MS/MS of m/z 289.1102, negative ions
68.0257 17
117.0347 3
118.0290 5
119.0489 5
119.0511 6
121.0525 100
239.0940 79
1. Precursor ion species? [M-H]-
2. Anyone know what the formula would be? C14H15FN4O2
3. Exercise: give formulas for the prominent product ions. 239.0940 C13H11N4O-, 121.0525 C5H5N4-, 119.0489 C8H7O-, 117.0347 C8H5O-, 68.0257 C2H2N3-
4. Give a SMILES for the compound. CC(C(=O)NC1(c2ccccc2F)COC1)n1cncn1
5. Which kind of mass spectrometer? Bruker timsTOF Pro 2
6. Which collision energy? 20 eV
7. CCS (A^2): 173.7
